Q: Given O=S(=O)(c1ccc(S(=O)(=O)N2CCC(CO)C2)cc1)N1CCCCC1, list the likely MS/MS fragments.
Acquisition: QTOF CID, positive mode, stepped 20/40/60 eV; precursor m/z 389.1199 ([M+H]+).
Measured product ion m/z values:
moderate, 5-30%	160.112,288.035,317.063,371.110
intense, 30-100%	84.081,224.074,389.121
